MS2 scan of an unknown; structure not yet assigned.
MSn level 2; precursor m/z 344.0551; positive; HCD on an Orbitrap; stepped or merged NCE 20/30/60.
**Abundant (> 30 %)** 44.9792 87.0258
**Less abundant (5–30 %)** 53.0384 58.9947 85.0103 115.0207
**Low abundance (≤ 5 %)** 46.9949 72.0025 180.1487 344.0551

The [M+H]+ assignment implies a neutral mass of 344.0551 - 1.0073 = 343.0478 Da.
Formula: C15H12F3NO3S, -3.4 ppm, RDBE 9 (one of 56 candidates at 5 ppm).
Given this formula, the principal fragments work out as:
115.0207 C5H7OS+, loss of C10H6F3NO2
87.0258 C4H7S+, loss of C11H6F3NO3
85.0103 C4H5S+, loss of C11H8F3NO3
72.0025 C3H4S+, loss of C12H9F3NO3
58.9947 C2H3S+, loss of C13H10F3NO3
53.0384 C4H5+, loss of C11H8F3NO3S
44.9792 CHS+, loss of C14H12F3NO3
Structure: CSC1(C(=O)Nc2ccc3oc(C(F)(F)F)cc(=O)c3c2)CC1 (C15H12F3NO3S).
